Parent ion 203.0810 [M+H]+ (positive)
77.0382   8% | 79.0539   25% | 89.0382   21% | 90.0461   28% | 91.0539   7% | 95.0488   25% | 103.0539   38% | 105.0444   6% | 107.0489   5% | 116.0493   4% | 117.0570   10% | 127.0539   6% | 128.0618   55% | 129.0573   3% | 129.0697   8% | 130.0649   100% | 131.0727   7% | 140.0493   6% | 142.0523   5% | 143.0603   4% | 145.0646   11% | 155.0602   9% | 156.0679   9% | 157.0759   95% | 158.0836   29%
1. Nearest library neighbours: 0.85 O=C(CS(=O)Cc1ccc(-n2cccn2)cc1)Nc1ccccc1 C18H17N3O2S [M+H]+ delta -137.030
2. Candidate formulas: C8H14ClF3 (+0.5 ppm), C6H11ClN6 (+1.7 ppm), C11H10N2O2 (-2.5 ppm), C6H10F4N2O (+3.9 ppm)
3. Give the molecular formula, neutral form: C11H10N2O2
4. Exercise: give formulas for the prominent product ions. 158.0836 C10H10N2+; 157.0759 C10H9N2+; 156.0679 C10H8N2+; 155.0602 C10H7N2+; 103.0539 C8H7+; 90.0461 C7H6+; 89.0382 C7H5+; 79.0539 C6H7+
5. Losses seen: CH2O2 (formic acid (or H2O + CO)) to 157.0759
6. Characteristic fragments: 91.0539 = benzyl/tropylium, 77.0382 = phenyl
7. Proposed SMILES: O=C(O)Cc1ccc(-n2cccn2)cc1
8. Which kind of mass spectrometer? Orbitrap ID-X
9. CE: NCE 60%
